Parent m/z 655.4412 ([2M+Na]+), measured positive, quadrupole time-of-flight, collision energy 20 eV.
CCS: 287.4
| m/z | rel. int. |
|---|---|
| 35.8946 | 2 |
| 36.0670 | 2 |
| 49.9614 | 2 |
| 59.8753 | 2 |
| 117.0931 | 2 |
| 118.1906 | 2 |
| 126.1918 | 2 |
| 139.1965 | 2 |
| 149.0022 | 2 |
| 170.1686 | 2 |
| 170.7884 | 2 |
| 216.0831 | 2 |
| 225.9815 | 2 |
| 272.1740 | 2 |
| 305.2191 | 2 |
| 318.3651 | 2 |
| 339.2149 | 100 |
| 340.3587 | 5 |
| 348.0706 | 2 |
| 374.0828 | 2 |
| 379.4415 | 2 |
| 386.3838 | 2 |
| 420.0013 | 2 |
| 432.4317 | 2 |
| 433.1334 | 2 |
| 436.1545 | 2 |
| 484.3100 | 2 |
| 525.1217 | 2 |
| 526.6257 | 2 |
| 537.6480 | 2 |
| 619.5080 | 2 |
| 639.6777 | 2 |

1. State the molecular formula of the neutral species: C18H28N4O
2. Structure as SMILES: C1CC(NC2CCC3(CC2)CC3)C(c2ccnn2C)N(C)C1=O
